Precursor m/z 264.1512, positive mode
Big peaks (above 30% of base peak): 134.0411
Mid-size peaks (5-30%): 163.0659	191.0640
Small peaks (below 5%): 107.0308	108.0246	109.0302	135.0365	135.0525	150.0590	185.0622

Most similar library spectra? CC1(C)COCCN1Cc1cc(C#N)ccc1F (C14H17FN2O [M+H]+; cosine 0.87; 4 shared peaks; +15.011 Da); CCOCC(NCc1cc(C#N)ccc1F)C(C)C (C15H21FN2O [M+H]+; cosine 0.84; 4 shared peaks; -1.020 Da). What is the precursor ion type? [M+H]+. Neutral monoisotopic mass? 263.1434. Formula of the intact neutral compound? C14H18FN3O. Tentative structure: C(C(N)=O)N(Cc1ccc(F)cc1C#N)C(C)(C)C. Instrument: Bruker timsTOF Pro 2. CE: 40 eV. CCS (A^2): 157.6.
